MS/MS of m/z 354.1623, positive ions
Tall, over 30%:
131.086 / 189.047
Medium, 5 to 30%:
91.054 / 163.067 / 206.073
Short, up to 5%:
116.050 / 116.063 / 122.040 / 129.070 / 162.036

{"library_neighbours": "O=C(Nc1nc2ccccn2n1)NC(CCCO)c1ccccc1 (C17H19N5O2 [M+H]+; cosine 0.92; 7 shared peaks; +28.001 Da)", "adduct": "[M+H]+", "neutral_mass": "353.1540", "formula": "C20H20FN3O2", "smiles": "O=C(NC(CCCO)c1ccccc1)c1c[nH]nc1-c1ccccc1F", "instrument": "Bruker timsTOF Pro 2", "collision_energy": "40 eV", "ccs": "178.6"}
